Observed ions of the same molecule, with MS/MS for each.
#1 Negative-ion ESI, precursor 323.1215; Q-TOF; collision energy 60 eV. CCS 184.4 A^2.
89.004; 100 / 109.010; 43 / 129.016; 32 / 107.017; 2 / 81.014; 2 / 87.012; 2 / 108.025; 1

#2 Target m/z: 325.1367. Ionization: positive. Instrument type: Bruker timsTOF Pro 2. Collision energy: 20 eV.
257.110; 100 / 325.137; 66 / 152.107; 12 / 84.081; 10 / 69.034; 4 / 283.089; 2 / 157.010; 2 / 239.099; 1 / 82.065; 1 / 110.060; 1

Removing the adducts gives 324.1288 from 323.1215 as [M-H]-, 324.1294 from 325.1367 as [M+H]+.
{"formula": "C16H18F2N2O3", "fragments": "from the [M+H]+ precursor, 257.110 C12H15F2N2O2+, 152.107 C9H14NO+, 84.081 C5H10N+, 69.034 C4H5O+", "smiles": "O=C(NC1CCN(C(=O)C2CC2)CC1)c1c(F)ccc(O)c1F"}
